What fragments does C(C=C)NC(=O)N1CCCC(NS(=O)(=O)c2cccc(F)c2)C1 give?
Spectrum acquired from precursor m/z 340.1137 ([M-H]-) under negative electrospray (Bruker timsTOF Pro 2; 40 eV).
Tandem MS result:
30-100%: 257.0768
5-30%: 110.0413 163.0546 174.0033 191.0989 193.1150
0-5%: 111.0252 158.9925
Collision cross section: 174.5
